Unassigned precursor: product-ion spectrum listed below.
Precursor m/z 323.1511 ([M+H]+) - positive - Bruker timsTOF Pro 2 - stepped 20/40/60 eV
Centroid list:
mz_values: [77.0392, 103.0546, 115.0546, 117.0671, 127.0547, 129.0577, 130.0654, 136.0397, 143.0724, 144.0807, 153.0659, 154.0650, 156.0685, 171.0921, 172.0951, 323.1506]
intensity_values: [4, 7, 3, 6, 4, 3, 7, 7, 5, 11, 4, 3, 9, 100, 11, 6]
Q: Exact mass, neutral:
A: 322.1430
Q: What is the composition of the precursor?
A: C18H19N4O2+
Q: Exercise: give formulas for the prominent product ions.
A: 171.0921 C11H11N2+; 156.0685 C10H8N2+; 153.0659 C7H9N2O2+; 136.0397 C7H6NO2+; 130.0654 C9H8N+; 129.0577 C9H7N+; 103.0546 C8H7+; 77.0392 C6H5+
Q: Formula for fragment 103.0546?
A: C8H7+
Q: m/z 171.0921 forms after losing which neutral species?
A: C7H8N2O2
Q: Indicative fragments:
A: 77.0392 = phenyl
Q: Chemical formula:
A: C18H18N4O2
Q: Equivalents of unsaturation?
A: 12
Q: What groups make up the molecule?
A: amide, benzene ring, pyrazole
Q: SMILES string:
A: CC(NC(=O)c1cc(C2CC2)on1)c1cccc(-n2cccn2)c1
